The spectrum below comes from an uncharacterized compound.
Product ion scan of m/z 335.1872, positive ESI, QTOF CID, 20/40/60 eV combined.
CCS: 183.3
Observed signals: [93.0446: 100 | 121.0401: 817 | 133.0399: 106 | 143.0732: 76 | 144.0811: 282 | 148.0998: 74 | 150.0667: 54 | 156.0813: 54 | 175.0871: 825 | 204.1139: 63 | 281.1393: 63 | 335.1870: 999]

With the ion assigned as [M+H]+, the free molecule has mass 335.1872 - 1.0073 = 334.1799.
Within 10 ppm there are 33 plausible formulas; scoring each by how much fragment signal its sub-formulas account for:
C20H22N4O +1.7 ppm, 100%
C17H23FN4O2 -1.7 ppm, 97%
C18H27N2O2P -3.3 ppm, 95%
C17H26N4OS -8.4 ppm, 97%
best_formula=C20H22N4O ppm_error=+1.7 rdbe=12
Interpretation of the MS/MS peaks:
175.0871 C10H11N2O+, loss of C10H12N2
148.0998 C9H12N2+, loss of C11H11N2O
144.0811 C10H10N+, loss of C10H13N3O
143.0732 C10H9N+, loss of C10H14N3O
133.0399 C7H5N2O+, loss of C13H18N2
121.0401 C6H5N2O+, loss of C14H18N2
93.0446 C5H5N2+, loss of C15H18N2O
Likely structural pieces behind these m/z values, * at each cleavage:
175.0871 *C(=O)c1ccc(NCC2CC2)nc1
148.0998 *c1ccc(NCC2CC2)nc1
144.0811 *CCc1c[nH]c2ccccc12
143.0732 *CCc1c[nH]c2ccccc12
Assigned: 6-[(cyclopropylmethyl)amino]-N-[2-(1H-indol-3-yl)ethyl]pyridine-3-carboxamide / C20H22N4O / O=C(NCCc1c[nH]c2ccccc12)c1ccc(NCC2CC2)nc1
